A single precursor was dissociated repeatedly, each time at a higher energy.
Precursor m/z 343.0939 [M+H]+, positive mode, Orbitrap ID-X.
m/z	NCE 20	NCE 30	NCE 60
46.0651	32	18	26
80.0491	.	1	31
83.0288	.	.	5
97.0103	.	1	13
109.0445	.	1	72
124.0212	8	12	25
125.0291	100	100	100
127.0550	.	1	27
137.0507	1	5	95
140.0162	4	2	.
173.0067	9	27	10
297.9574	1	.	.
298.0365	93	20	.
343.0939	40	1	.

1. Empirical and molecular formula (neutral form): C15H19FN2O2S2
2. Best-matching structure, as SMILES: CN(C)C(CNS(=O)(=O)c1ccc(F)c(C)c1)c1ccsc1
